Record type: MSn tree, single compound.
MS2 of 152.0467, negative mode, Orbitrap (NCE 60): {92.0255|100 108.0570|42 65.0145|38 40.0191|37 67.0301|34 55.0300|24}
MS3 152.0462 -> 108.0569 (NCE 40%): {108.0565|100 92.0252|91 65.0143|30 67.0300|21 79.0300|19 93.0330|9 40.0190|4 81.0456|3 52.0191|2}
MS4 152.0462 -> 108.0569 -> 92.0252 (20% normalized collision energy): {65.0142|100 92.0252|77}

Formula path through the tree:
C6H6N3O2- -(CO2)-> C5H6N3- -(CH4)-> C4H2N3-
Adduct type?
[M-H]-
So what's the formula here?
C6H7N3O2
SMILES:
CNc1cnc(C(=O)O)cn1
Chemical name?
5-(methylamino)pyrazine-2-carboxylic acid
